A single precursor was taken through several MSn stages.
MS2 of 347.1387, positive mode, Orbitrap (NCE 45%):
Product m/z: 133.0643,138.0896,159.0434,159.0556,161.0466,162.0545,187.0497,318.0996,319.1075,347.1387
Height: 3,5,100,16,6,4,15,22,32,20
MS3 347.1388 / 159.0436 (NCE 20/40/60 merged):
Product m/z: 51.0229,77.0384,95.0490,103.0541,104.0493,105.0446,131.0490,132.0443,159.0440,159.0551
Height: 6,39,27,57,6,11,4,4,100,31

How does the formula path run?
C21H19N2O3+, minus C11H12N2O gives C10H7O2+
adduct	[M+H]+
formula	C21H18N2O3
smiles	CCOc1ccc(NC(=O)c2oc3ccccc3c2C)c2cccnc12
name	N-(8-ethoxyquinolin-5-yl)-3-methyl-1-benzofuran-2-carboxamide
